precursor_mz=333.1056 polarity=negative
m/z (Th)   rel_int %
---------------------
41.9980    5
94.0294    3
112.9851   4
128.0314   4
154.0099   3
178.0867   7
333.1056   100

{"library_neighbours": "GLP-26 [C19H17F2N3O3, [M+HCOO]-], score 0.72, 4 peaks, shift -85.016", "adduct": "[M-H]-", "candidate_formulas": "C17H16F2N2O3 (-0.1 ppm), C9H20F2N4O5S (+1.9 ppm), C14H17F3N2O4 (-3.5 ppm), C14H23ClF4S (-4.9 ppm); 39 CHNOPSFCl formulas within 5 ppm", "formula": "C17H16F2N2O3", "fragments": "178.0867 C10H12NO2-, 128.0314 C6H4F2N-, 41.9980 CNO-", "groups": "amide; methoxy; benzene ring; pyridine; aryl fluoride", "smiles": "COc1cc(=O)n2c(c1C(=O)Nc1cc(F)cc(F)c1)CCCC2", "instrument": "Orbitrap ID-X", "collision_energy": "NCE 20%"}
